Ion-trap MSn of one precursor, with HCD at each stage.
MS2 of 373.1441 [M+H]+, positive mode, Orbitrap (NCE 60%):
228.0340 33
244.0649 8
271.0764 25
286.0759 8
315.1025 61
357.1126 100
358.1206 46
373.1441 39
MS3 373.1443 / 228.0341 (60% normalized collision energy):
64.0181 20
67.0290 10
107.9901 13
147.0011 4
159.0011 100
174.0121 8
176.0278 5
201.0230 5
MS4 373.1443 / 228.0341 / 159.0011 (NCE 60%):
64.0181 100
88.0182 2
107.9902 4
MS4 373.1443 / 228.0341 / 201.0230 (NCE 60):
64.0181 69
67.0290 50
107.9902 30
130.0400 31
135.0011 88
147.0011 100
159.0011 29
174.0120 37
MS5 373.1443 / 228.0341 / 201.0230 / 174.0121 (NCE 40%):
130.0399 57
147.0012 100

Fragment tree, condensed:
C17H21N6O2S+, minus C7H15NO2 gives C10H6N5S+, minus CHN gives C9H5N4S+, minus CHN gives C8H4N3S+
formula: C17H20N6O2S
smiles: CC(C)(O)c1cc2nc(-c3cnc(N)nc3)nc(N3CCOCC3)c2s1
